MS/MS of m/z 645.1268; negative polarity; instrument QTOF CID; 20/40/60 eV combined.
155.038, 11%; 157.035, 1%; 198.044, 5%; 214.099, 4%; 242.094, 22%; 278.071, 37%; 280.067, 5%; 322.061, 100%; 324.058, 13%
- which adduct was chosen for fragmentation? [2M-H]-
- Which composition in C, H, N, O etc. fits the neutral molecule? C14H14ClN3O4
- Identify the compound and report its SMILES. C(=O)(NCc1ccc(C(=O)O)o1)c1nc(C(C)C)ncc1Cl
